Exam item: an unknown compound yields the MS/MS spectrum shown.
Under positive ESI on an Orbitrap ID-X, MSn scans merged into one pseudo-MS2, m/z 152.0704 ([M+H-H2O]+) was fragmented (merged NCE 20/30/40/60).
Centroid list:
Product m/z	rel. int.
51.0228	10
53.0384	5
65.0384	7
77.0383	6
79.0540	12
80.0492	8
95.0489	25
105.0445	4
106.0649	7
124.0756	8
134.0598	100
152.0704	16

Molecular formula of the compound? C8H11NO3. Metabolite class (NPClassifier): Alkaloids; Nicotinic acid alkaloids. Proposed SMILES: Cc1ncc(CO)c(CO)c1O. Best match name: pyridoxine.
